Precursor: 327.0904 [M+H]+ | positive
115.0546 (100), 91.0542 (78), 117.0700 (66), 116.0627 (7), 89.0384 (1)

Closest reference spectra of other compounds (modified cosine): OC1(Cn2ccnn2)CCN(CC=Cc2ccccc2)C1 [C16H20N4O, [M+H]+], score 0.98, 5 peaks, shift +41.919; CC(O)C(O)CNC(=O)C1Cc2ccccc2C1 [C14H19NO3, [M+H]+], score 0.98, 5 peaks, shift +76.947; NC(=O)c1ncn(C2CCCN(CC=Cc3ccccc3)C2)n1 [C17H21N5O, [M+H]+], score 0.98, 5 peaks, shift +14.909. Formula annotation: C16H14N4O2S. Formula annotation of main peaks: 117.0700 C9H9+; 115.0546 C9H7+; 91.0542 C7H7+. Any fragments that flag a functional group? 91.0542 = benzyl/tropylium. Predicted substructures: ester, benzene ring, thiazole. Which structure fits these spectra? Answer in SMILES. O=C(Cc1csc(-c2nnc[nH]2)n1)OCC=Cc1ccccc1. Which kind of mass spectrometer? Bruker timsTOF Pro 2. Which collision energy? 60 eV. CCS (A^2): 263.5.
